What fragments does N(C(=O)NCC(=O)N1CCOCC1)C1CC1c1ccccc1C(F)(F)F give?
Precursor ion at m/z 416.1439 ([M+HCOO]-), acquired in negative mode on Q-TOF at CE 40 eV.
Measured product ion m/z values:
DOMINANT (30-100%): 100.0038, 133.0452, 140.0498, 141.0669, 145.0271, 160.0567, 169.0607, 283.0713.
Ion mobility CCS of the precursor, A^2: 195.2
